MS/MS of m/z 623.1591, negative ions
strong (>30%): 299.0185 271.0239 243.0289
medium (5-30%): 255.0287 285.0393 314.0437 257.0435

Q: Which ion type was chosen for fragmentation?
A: [M-H]-
Q: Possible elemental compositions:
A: C20H33ClN10O7S2 (0.0 ppm), C16H38ClFN6O12S2 (+0.3 ppm), C24H27F3N10O3S2 (+0.4 ppm), C28H32O16 (-4.3 ppm), C18H32F4N2O17 (+4.3 ppm); 523 CHNOPSFCl formulas within 5 ppm
Q: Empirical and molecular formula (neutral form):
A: C28H32O16
Q: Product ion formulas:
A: 299.0185 C15H7O7-; 285.0393 C15H9O6-; 271.0239 C14H7O6-; 257.0435 C14H9O5-; 255.0287 C14H7O5-
Q: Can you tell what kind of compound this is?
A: Phenylpropanoids and polyketides > Flavonoids > Flavonoid glycosides
Q: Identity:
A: Isorhamnetin 3-neohesperidoside
Q: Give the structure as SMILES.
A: COc1cc(-c2oc3cc(O)cc(O)c3c(=O)c2OC2OC(CO)C(O)C(O)C2OC2OC(C)C(O)C(O)C2O)ccc1O
Q: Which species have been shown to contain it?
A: Calendula officinalis, Zea mays
Q: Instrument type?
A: Orbitrap ID-X
Q: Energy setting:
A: NCE 60%
